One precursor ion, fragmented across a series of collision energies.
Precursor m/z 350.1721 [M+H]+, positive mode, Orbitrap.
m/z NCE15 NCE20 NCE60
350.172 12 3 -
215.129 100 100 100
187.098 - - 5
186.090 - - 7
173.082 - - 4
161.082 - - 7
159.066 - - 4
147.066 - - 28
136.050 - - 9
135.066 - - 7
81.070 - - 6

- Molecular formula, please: C18H19N7O
- Resolved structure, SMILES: n12ccc(N3CCC(COc4ccc5nccn5n4)CC3)nc1ccn2
- What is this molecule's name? 4-({imidazo[1,2-b]pyridazin-6-yloxy}methyl)-1-{pyrazolo[1,5-a]pyrimidin-5-yl}piperidine
